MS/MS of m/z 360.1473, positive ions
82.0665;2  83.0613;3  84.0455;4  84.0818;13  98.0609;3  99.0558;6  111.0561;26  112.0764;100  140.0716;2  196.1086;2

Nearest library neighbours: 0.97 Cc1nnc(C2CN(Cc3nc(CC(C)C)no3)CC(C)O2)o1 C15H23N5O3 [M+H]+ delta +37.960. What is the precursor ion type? [M+H]+. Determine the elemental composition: C17H18FN5O3. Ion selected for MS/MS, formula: C17H19FN5O3+. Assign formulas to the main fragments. 112.0764 C6H10NO+; 99.0558 C4H7N2O+; 84.0818 C5H10N+; 84.0455 C4H6NO+; 83.0613 C4H7N2+. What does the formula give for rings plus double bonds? 11. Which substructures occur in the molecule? tertiary amine, benzene ring, morpholine, aryl fluoride. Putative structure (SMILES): Cc1nnc(C2CN(Cc3nc(-c4ccc(F)cc4)no3)CC(C)O2)o1. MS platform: Bruker timsTOF Pro 2. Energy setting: 60 eV. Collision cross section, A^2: 178.6.
